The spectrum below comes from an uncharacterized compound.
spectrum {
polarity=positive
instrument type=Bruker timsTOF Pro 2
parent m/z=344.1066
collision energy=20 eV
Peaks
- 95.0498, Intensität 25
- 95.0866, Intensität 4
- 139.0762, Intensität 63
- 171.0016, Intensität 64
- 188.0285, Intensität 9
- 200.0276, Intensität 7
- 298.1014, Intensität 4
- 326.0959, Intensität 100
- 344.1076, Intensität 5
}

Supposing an [M+H]+ ion, M works out to 344.1066 - 1.0073 = 343.0993 Da.
Elemental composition C16H19ClFNO4 (+1.9 ppm, RDBE 7), picked from 76 formulas within 10 ppm.
Sub-formulas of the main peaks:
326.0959 C16H18ClFNO3+, loss of water (H2O)
298.1014 C15H18ClFNO2+, loss of formic acid (or H2O + CO) (CH2O2)
200.0276 C9H8ClFNO+, loss of C7H12O3
188.0285 C8H8ClFNO+, loss of C8H12O3
171.0016 C8H5ClFO+, loss of C8H15NO3
95.0866 C7H11+, loss of C9H9ClFNO4
Likely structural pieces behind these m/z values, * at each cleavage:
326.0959 *C(=O)C(CNC(=O)c1cc(C)c(F)cc1Cl)C1CCOCC1
298.1014 *C(CNC(=O)c1cc(C)c(F)cc1Cl)C1CCOCC1
200.0276 *CNC(=O)c1cc(C)c(F)cc1Cl
188.0285 *NC(=O)c1cc(C)c(F)cc1Cl
The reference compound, C1COCCC1C(CNC(=O)c1cc(C)c(F)cc1Cl)C(=O)O, has the formula C16H19ClFNO4.
